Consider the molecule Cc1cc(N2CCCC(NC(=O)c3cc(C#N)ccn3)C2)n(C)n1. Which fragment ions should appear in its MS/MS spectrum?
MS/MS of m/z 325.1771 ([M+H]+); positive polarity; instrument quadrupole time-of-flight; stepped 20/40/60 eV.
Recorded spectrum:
{103.0295, 7%} {110.0713, 8%} {124.0873, 10%} {150.1029, 7%} {163.1103, 7%} {178.1341, 25%} {221.1399, 7%} {325.1783, 100%}
Ion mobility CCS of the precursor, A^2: 183.7
